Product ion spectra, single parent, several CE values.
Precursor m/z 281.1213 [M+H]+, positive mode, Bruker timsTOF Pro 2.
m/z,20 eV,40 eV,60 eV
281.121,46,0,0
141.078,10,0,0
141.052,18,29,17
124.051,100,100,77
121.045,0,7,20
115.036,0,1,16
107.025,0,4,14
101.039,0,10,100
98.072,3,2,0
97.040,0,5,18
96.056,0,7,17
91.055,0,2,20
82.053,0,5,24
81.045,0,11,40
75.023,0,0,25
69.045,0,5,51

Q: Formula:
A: C13H14F2N4O
Q: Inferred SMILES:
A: CC(NC(=O)Nc1cnn(C)c1)c1ccc(F)c(F)c1
Q: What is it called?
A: 1-[1-(3,4-difluorophenyl)ethyl]-3-(1-methyl-1H-pyrazol-4-yl)urea
